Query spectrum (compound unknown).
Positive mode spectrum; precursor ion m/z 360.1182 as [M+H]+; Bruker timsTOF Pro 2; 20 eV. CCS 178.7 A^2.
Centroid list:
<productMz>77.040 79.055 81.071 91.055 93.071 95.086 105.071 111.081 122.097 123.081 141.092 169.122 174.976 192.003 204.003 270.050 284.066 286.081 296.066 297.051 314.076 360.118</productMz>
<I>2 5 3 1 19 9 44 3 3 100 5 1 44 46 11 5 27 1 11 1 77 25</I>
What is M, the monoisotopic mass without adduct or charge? 359.1100
Give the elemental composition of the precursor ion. C17H21ClF2NO3+
Main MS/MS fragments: 314.076 C15H15ClF2NO2+, 192.003 C7H5ClF2NO+, 174.976 C7H2ClF2O+
Which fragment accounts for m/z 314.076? C15H15ClF2NO2+
Losses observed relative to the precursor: C2H6O (ethanol) to 314.076
Top-ranked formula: C17H20ClF2NO3
Rings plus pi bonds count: 7
What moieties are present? amide, benzene ring, aryl fluoride, aryl chloride
Resolved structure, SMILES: CCOC1CC(NC(=O)c2cc(F)c(Cl)cc2F)C12CCOCC2
